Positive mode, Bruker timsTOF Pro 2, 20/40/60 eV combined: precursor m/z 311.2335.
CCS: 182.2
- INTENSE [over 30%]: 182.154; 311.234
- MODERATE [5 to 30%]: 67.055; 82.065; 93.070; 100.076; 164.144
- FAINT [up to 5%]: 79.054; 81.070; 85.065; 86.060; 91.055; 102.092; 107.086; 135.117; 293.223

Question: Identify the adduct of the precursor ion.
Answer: [M+H]+
Question: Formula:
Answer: C17H30N2O3
Question: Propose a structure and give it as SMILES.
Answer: O=C(CN1CC(O)CC1C1CCCCC1)NCC1CCCO1
